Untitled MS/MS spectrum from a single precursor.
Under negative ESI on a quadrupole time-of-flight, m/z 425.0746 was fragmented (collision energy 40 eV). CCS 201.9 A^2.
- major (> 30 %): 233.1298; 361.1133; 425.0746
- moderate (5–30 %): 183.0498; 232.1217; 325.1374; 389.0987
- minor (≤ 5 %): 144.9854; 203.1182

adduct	[M-H]-
fragments	389.0987 C19H18FN2O4S-; 233.1298 C13H17N2O2-; 232.1217 C13H16N2O2-
formula	C19H20ClFN2O4S
rdbe	10
smiles	O=C(c1ccc(NS(=O)(=O)c2cc(F)ccc2Cl)cc1)N1CCC(CO)CC1
